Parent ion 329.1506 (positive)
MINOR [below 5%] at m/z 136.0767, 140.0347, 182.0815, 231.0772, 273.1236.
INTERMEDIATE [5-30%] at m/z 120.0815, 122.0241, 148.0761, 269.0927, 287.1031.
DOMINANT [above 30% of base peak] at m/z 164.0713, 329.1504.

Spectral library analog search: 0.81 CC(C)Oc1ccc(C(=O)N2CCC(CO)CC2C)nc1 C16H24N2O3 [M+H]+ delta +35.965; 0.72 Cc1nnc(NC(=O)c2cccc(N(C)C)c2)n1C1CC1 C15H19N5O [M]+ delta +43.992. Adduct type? [M+H]+. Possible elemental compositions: C15H21FN2O5 (-0.4 ppm), C11H26ClN4O3P (+0.7 ppm), C18H20N2O4 (+3.1 ppm), C10H24N4O6S (+5.1 ppm), C18H21ClN4 (-6.6 ppm); 50 CHNOPSFCl formulas within 10 ppm. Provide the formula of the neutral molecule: C18H20N2O4. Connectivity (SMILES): CC(C)n1ccc(C(=O)Nc2ccccc2OC2COC2)cc1=O. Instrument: Bruker timsTOF Pro 2. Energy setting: 20 eV. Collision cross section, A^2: 171.7.
